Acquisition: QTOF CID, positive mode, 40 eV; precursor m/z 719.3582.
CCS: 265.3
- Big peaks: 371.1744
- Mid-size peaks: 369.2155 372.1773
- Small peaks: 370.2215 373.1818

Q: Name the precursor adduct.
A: [2M+Na]+
Q: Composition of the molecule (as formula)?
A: C22H24N2O2
